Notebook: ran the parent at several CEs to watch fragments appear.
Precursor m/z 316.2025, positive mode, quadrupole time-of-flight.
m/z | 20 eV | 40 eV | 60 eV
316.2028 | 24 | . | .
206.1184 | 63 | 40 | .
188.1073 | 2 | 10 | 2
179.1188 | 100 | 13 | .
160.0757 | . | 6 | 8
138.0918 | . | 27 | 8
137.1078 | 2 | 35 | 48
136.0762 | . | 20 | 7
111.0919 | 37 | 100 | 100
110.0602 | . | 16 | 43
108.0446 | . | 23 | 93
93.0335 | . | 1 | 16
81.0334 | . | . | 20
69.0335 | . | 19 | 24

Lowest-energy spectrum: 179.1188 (C10H15N2O+) on top. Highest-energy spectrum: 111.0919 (C6H11N2+) on top.
adduct	[M+H]+
fragments	206.1184 C12H16NO2+; 179.1188 C10H15N2O+; 138.0918 C8H12NO+; 137.1078 C8H13N2+; 136.0762 C8H10NO+; 111.0919 C6H11N2+; 110.0602 C6H8NO+; 108.0446 C6H6NO+
formula	C18H25N3O2
smiles	CCOc1ccc(NC(=O)CC(C)n2nc(C)c(C)c2C)cc1
